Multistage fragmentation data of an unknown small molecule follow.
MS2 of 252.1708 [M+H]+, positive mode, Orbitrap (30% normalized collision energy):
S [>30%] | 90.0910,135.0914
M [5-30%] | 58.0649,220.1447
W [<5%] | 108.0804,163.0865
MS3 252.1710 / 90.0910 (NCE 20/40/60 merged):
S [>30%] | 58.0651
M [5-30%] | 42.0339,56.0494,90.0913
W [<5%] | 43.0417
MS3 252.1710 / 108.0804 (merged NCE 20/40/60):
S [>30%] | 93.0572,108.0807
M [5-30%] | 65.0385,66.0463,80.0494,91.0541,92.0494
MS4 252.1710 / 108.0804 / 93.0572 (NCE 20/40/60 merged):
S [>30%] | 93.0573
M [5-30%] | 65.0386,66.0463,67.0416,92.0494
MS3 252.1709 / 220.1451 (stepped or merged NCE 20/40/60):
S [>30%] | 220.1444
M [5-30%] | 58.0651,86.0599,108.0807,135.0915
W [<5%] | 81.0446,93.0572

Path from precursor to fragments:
C13H22N3O2+, minus C9H10N2O gives C4H12NO+
C13H22N3O2+, minus C6H12N2O2 gives C7H10N+, minus CH3 gives C6H7N+
C13H22N3O2+, minus CH4O gives C12H18N3O+
{"formula": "C13H21N3O2", "smiles": "COCCN(C)C(=O)C1CC(C)Cc2cn[nH]c21"}
